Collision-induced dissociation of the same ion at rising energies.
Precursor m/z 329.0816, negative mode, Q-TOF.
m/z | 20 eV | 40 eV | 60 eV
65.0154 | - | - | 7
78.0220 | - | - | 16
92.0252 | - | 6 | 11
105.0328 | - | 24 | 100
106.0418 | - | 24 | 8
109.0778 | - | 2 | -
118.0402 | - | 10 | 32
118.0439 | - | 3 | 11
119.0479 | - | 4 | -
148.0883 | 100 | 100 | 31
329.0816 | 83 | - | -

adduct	[M-H]-
fragments	118.0402 C6H4N3-; 106.0418 C5H4N3-; 92.0252 C4H2N3-; 78.0220 C4H2N2-
formula	C16H15ClN4O2
smiles	CCCn1nccc1NC(=O)c1cc(-c2cccc(Cl)c2)no1
